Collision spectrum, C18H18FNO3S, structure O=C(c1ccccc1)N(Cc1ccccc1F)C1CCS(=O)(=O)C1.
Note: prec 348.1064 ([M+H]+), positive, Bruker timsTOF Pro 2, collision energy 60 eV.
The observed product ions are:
strong (>30%): 77.039 105.034 109.045
medium (5-30%): 83.029
